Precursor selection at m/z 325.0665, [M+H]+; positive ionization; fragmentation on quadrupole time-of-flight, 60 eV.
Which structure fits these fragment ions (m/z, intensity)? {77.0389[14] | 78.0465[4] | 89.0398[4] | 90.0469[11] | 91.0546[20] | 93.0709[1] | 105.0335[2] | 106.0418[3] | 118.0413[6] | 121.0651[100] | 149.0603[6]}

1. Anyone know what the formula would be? C14H13FN2O4S
2. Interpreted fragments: 121.0651 C8H9O+; 91.0546 C7H7+; 77.0389 C6H5+
3. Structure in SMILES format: COC(=O)c1ccc(CS(=O)(=O)Nc2ncccc2F)cc1
4. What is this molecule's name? methyl 4-{[(3-fluoropyridin-2-yl)sulfamoyl]methyl}benzoate
